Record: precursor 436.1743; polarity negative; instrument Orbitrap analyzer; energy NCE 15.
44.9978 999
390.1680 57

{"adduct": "[M+HCOO]-", "candidate_formulas": "C20H21N7O2 (+1.1 ppm), C14H27Cl2N9 (-1.4 ppm), C18H34NO2PS2 (-1.9 ppm), C14H31F2N3O3S2 (-3.6 ppm); 48 CHNOPSFCl formulas within 5 ppm", "formula": "C20H21N7O2", "smiles": "Cn1cnc2ncnc(N3CCC(N4CC(=O)N(c5ccccc5)C4=O)CC3)c21"}
